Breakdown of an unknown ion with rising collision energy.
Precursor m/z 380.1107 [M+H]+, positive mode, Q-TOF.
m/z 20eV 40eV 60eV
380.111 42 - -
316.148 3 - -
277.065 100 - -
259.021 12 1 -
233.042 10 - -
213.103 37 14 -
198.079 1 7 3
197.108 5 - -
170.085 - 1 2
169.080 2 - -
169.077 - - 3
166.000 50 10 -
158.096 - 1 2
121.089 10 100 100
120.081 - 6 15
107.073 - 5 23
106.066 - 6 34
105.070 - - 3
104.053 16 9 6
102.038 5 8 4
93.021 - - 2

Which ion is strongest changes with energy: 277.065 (C13H13N2O3S+) at the low end, 121.089 (C8H11N+) at the high end.
{"fragments": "277.065 C13H13N2O3S+; 213.103 C13H13N2O+; 166.000 C4H8NO2S2+; 121.089 C8H11N+; 120.081 C8H10N+; 107.073 C7H9N+; 106.066 C7H8N+; 104.053 C4H10NS+", "formula": "C17H21N3O3S2", "smiles": "Cc1ccc(C)c(NC(=O)c2cc(S(=O)(=O)N3CCSCC3)c[nH]2)c1", "name": "N-(2,5-dimethylphenyl)-4-(thiomorpholine-4-sulfonyl)-1H-pyrrole-2-carboxamide"}
